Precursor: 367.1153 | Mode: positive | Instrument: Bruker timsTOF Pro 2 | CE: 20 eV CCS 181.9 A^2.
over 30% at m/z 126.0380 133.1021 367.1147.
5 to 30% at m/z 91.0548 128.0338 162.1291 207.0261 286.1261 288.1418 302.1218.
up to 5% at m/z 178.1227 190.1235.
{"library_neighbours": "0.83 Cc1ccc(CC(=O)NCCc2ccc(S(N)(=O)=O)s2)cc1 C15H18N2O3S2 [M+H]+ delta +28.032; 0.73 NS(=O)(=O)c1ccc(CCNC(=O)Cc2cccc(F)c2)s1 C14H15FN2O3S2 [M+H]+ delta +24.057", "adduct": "[M+H]+", "formula": "C17H22N2O3S2", "fragments": "288.1418 C17H22NOS+; 286.1261 C17H20NOS+; 190.1235 C12H16NO+; 178.1227 C11H16NO+; 162.1291 C11H16N+; 133.1021 C10H13+; 126.0380 C6H8NS+; 91.0548 C7H7+", "diagnostic_ions": "91.0548 = benzyl/tropylium", "smiles": "CCCC(C(=O)NCCc1ccc(S(N)(=O)=O)s1)c1ccccc1"}
